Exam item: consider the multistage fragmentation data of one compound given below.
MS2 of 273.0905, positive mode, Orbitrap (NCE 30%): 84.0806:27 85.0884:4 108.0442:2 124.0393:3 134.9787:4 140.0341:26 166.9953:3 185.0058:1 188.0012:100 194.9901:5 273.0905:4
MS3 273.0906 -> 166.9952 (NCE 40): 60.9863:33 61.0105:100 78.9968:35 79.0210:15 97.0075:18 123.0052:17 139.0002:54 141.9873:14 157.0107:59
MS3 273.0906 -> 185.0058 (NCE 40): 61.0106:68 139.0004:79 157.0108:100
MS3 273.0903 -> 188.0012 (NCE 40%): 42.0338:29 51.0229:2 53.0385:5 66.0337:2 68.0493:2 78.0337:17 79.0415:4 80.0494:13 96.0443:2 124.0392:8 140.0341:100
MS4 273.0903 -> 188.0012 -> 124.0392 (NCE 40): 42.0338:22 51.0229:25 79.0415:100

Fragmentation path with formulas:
C11H17N2O4S+ -(C5H11N)-> C6H6NO4S+ -(O2S)-> C6H6NO2+
{"adduct": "[M+H]+", "formula": "C11H16N2O4S", "smiles": "Cn1cc(S(=O)(=O)N2CCCCC2)cc1C(=O)O"}
